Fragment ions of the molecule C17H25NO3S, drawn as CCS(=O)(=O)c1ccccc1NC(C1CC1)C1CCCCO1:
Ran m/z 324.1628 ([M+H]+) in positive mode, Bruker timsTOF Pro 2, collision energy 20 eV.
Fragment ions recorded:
#m/e,RelativeIntensity
79.0553,3
83.0501,2
85.0656,5
93.0704,5
95.0864,3
97.0651,4
111.0813,5
121.1021,6
139.1129,100
198.0593,2
